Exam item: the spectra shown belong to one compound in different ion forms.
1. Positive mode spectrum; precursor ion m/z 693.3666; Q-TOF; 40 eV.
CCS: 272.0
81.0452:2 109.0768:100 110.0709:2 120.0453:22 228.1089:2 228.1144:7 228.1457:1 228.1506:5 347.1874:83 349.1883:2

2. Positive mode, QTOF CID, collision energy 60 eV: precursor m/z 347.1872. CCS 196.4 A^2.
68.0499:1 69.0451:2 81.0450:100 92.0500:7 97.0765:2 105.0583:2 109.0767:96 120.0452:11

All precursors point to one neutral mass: 346.1797 from 693.3666 as [2M+H]+; 346.1799 from 347.1872 as [M+H]+.
1. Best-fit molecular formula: C21H22N4O
2. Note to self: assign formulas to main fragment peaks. from the [2M+H]+ precursor, 347.1874 C21H23N4O+; 228.1144 C13H14N3O+; 120.0453 C7H6NO+; 109.0768 C6H9N2+
3. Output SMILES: CCn1ccnc1CNc1ccc(C(=O)N2CCc3ccccc32)cc1
